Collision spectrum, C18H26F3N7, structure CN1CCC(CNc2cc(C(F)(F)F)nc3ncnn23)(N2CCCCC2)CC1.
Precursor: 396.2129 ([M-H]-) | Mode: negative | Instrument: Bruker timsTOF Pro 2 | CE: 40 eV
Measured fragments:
215.0431:100
396.2123:69 C18H25F3N7-
214.0339:48 C7H3F3N5-
214.0408:8
160.0113:8
119.0357:6 C5H3N4-
186.0174:2
CCS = 196.1
